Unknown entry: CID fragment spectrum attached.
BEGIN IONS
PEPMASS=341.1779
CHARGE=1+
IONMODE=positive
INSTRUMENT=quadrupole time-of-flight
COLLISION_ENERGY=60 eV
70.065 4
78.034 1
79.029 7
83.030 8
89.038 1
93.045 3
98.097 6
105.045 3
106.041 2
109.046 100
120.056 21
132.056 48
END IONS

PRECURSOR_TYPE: [M+H]+
From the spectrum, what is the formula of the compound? C19H21FN4O
Propose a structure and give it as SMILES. Fc1ccc(COC2CCN(Cc3cnc4cnccn34)CC2)cc1
Library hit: 4-[(4-fluorophenyl)methoxy]-1-({imidazo[1,2-a]pyrazin-3-yl}methyl)piperidine
